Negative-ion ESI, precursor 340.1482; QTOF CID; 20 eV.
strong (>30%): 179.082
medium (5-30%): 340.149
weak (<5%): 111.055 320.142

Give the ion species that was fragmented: [M-H]-
Deduce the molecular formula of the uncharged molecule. C16H21F2N3O3
SMILES: O=C(NC1CCC(F)(F)CC1)N1CCN(C(=O)c2ccco2)CC1
Putative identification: N-(4,4-difluorocyclohexyl)-4-(furan-2-carbonyl)piperazine-1-carboxamide
